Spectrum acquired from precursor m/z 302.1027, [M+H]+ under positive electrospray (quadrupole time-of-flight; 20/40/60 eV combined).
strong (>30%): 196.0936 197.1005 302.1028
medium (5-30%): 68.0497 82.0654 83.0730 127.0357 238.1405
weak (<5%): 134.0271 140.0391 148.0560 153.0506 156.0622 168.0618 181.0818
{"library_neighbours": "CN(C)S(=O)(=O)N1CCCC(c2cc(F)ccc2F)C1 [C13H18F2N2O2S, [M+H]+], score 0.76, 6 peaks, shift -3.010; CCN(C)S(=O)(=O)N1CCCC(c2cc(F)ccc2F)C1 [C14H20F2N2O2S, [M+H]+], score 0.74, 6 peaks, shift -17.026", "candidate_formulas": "C14H17F2NO2S (+2.1 ppm), C11H24ClNO2S2 (+5.7 ppm), C10H24NO3PS2 (+6.3 ppm), C8H20ClN5O3S (-7.0 ppm), C13H19NO5S (-9.9 ppm); 39 CHNOPSFCl formulas within 10 ppm", "formula": "C14H17F2NO2S", "smiles": "O=S(=O)(C1CC1)N1CCC(c2c(F)cccc2F)CC1", "name": "1-(cyclopropanesulfonyl)-4-(2,6-difluorophenyl)piperidine"}
